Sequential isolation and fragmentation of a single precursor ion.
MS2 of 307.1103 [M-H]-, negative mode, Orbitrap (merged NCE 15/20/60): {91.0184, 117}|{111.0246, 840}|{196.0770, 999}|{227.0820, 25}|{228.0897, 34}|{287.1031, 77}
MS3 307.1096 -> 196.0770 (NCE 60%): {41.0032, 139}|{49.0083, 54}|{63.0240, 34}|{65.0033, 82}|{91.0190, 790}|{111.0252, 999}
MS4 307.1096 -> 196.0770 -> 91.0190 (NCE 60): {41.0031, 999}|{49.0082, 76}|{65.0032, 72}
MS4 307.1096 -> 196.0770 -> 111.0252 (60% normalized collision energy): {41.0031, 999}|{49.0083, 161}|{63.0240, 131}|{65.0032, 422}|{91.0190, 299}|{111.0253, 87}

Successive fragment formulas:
C15H16FN2O4- -(C2H6FNO3)-> C13H10NO- -(C7H7N)-> C6H3O-
Formula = C15H17FN2O4
Smiles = CCCN(C(=O)c1c(O)cccc1F)C1CC(=O)N(C)C1=O
